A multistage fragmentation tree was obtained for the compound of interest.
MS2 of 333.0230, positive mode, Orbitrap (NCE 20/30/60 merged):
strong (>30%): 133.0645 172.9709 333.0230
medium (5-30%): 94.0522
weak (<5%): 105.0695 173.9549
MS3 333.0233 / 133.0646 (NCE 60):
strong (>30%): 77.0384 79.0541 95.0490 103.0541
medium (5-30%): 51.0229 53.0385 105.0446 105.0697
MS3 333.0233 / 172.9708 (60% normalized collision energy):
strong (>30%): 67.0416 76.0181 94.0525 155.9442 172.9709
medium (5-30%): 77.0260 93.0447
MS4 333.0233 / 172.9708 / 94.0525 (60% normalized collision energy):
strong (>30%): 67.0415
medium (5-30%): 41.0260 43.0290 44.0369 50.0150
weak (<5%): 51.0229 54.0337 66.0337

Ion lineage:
C15H14BrN2O2+, minus C6H5BrN2O gives C9H9O+
C15H14BrN2O2+, minus C10H8O2 gives C5H6BrN2+, minus Br gives C5H6N2+
1. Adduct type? [M+H]+
2. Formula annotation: C15H13BrN2O2
3. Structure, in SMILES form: O=C(Cc1ccc2c(c1)CCO2)Nc1ccc(Br)cn1
